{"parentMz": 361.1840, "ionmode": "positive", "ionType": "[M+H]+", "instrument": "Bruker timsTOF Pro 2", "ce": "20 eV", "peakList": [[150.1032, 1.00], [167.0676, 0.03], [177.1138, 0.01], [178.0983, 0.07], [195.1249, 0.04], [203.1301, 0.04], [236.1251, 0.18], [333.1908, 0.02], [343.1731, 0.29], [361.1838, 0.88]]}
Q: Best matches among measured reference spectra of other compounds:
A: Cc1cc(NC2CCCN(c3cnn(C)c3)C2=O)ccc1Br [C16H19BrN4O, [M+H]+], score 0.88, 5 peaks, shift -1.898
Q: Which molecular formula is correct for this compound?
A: C19H22F2N4O
Q: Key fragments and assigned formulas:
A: 343.1731 C19H21F2N4+, 236.1251 C14H16F2N+, 195.1249 C9H15N4O+, 178.0983 C9H12N3O+
Q: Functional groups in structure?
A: lactam; secondary amine; benzene ring; pyrazole; aryl fluoride
Q: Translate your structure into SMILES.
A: Cn1ccc(N2CCCC(NC3CC(c4cc(F)cc(F)c4)C3)C2=O)n1
